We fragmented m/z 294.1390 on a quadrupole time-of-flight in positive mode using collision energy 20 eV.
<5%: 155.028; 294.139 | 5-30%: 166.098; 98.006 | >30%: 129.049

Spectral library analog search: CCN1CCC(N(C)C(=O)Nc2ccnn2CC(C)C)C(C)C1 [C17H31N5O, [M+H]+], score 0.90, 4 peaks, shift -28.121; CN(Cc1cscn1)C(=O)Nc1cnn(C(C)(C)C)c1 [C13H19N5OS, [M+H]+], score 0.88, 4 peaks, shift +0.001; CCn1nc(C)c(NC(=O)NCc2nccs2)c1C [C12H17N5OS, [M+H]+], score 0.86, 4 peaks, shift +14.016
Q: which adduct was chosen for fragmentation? [M+H]+
Which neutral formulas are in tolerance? C13H19N5OS (+2.4 ppm), C18H16FN3 (-3.8 ppm), C10H17F2N5O3 (+6.1 ppm); 22 CHNOPSFCl formulas within 10 ppm
What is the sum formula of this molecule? C13H19N5OS
Annotated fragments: 166.098 C8H12N3O+; 129.049 C5H9N2S+; 98.006 C4H4NS+
Write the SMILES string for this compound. C(=O)(Nc1c(C)nn(CC)c1C)N(C)Cc1cscn1
Which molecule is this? 3-(1-ethyl-3,5-dimethyl-1H-pyrazol-4-yl)-1-methyl-1-[(1,3-thiazol-4-yl)methyl]urea
